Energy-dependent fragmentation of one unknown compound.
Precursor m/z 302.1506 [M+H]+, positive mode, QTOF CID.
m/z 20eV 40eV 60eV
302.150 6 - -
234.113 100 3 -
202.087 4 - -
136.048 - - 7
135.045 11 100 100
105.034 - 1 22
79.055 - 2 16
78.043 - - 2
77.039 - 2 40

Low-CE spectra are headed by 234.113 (C13H16NO3+); high-CE spectra are headed by 135.045 (C8H7O2+).
Key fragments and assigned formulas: 234.113 C13H16NO3+; 135.045 C8H7O2+; 105.034 C7H5O+; 79.055 C6H7+; 77.039 C6H5+. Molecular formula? C16H19N3O3. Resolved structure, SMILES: COC1CC(c2ncc[nH]2)N(Cc2cccc3c2OCO3)C1.
